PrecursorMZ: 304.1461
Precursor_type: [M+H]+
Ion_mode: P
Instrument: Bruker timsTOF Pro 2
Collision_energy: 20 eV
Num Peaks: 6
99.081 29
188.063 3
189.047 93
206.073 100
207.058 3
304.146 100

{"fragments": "206.073 C10H9FN3O+, 189.047 C10H6FN2O+, 99.081 C6H11O+", "formula": "C16H18FN3O2", "rdbe": "9", "groups": "amide; benzene ring; pyrazole; aryl fluoride", "smiles": "C1(C)(NC(=O)c2ccn(-c3ccc(F)cc3)n2)CCCOC1"}
